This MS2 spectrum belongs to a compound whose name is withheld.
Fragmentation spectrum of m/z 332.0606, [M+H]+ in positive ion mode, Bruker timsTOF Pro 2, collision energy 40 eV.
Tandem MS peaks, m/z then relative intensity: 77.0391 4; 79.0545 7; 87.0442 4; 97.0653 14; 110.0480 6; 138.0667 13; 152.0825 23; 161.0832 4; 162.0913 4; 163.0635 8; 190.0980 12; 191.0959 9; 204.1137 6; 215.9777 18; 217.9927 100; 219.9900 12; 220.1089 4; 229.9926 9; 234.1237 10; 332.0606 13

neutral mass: 331.0532
precursor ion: C12H19BrN3O3+
fragments: 217.9927 C6H9BrN3O+, 215.9777 C6H7BrN3O+, 152.0825 C7H10N3O+, 138.0667 C6H8N3O+, 97.0653 C6H9O+
formula: C12H18BrN3O3
rdbe: 5
groups: alcohol, aniline nitrogen, aryl bromide
smiles: C1COCCC1(O)CN(C)c1cnn(C)c(=O)c1Br
